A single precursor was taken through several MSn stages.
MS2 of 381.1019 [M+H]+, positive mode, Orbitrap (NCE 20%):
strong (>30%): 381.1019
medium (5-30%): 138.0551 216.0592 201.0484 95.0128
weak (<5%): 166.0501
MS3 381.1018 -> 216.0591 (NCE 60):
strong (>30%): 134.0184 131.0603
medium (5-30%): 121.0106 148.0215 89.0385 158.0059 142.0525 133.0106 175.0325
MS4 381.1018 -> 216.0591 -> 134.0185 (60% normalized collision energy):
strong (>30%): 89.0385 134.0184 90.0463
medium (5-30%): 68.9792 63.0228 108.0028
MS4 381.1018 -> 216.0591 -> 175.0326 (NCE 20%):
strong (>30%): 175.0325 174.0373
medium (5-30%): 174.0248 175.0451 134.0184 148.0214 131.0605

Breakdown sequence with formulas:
C19H17N4O3S+ -(C8H7NO3)-> C11H10N3S+ -(C2H3N)-> C9H7N2S+
What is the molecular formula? C19H16N4O3S. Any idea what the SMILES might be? o1nc(-c2ccc(-c3csc(C)n3)cc2)nc1C(C)NC(=O)c1ccco1. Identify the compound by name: N-(1-{3-[4-(2-METHYL-1,3-THIAZOL-4-YL)PHENYL]-1,2,4-OXADIAZOL-5-YL}ETHYL)FURAN-2-CARBOXAMIDE.
